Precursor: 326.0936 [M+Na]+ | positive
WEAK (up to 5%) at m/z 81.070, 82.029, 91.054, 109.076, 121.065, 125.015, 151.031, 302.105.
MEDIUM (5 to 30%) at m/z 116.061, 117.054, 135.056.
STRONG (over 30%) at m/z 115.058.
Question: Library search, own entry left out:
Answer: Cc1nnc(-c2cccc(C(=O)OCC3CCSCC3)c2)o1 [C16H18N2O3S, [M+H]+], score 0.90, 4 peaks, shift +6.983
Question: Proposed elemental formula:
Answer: C15H17N3O2S
Question: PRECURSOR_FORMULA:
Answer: C15H17N3NaO2S+
Question: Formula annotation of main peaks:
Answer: 115.058 C6H11S+
Question: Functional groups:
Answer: ester; thioether; pyridine; pyrazole
Question: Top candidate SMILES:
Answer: O=C(OCC1CCSCC1)c1cccc(-n2cccn2)n1
Question: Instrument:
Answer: Bruker timsTOF Pro 2
Question: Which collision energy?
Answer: 40 eV
Question: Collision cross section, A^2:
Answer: 180.5
